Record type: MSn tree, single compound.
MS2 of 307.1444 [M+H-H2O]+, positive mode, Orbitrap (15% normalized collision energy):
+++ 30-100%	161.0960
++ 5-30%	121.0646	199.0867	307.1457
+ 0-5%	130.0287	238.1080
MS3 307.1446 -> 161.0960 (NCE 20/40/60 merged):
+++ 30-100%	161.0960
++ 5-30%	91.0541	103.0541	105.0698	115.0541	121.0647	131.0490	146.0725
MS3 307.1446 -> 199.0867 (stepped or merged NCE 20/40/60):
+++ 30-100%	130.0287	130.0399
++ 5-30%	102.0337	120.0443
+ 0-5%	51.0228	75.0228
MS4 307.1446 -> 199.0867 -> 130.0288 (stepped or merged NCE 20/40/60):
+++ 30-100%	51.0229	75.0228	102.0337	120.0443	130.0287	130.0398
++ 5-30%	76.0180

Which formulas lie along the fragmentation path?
C19H19N2O2+ -(C8H6N2O)-> C11H13O+
C19H19N2O2+ -(C7H8O)-> C12H11N2O+ -(C4H7N)-> C8H4NO+
Question: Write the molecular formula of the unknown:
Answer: C19H20N2O3
Question: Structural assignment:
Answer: COc1ccc(CC(C)(O)CNC(=O)c2cccc(C#N)c2)cc1
